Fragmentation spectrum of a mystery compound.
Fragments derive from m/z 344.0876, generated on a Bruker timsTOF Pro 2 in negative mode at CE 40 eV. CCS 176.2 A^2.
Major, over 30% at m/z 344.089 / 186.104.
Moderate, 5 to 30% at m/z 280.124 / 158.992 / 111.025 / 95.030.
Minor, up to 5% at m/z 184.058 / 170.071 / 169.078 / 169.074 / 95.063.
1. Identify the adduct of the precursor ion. [M-H]-
2. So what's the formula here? C17H16FN3O2S
3. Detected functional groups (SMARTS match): aniline nitrogen, sulfonamide, benzene ring, pyrazole, aryl fluoride
4. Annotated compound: N-[2-(3,5-dimethyl-1H-pyrazol-1-yl)phenyl]-3-fluorobenzene-1-sulfonamide
5. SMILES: c1(C)cc(C)nn1-c1ccccc1NS(=O)(=O)c1cccc(F)c1
